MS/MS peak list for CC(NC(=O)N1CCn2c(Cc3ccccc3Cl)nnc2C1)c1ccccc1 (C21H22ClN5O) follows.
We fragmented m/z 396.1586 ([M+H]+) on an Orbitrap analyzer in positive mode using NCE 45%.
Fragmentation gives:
105.070	100
249.090	68
224.058	38
44.049	16
292.096	15
206.048	12
247.074	11
275.070	6
125.015	6
152.026	4
56.049	3
194.048	3
79.054	2
232.064	2
